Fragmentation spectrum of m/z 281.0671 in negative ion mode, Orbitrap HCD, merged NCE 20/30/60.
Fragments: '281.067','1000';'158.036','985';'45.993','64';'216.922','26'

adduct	[M-H]-
neutral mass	282.0753
candidate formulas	C13H14O7 (+1.5 ppm), C11H16F2O4S (+2.3 ppm), C14H10N4O3 (-3.2 ppm), C13H18Cl2F2 (-3.5 ppm); 17 CHNOPSFCl formulas within 5 ppm
formula	C14H10N4O3
class	Organoheterocyclic compounds / Benzimidazoles
groups	amide; nitro; benzene ring; imidazole
name	N-(1H-benzo[d]imidazol-2-yl)-3-nitrobenzamide
smiles	O=C(Nc1nc2ccccc2[nH]1)c1cccc([N+](=O)[O-])c1
